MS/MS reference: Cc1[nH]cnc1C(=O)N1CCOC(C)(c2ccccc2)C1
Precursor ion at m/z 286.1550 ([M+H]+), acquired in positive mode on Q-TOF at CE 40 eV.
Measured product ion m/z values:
MID (5 to 30%): 178.1233 [C11H16NO+], 117.0706 [C9H9+], 133.0892 [C9H11N+], 108.0563 [C5H6N3+], 115.0549 [C9H7+], 91.0547 [C7H7+], 128.0628 [C10H8+]. HIGH (over 30%): 109.0403 [C5H5N2O+].
CCS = 165.3
